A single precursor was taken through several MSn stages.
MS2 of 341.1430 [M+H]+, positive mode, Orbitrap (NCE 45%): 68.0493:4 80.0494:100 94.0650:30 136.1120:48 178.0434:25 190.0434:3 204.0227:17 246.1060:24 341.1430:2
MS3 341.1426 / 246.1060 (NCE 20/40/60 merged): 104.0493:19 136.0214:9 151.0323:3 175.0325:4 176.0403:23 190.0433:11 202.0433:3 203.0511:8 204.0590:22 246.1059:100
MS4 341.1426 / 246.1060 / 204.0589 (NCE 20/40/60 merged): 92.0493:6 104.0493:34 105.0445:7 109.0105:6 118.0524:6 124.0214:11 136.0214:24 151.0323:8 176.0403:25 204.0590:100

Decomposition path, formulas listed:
C18H21N4OS+, minus C5H5NO gives C13H16N3S+, minus C3H6 gives C10H10N3S+
Formula	C18H20N4OS
Smiles	CC(C)CC(C(=O)Nc1nc(-c2cccnc2)cs1)n1cccc1
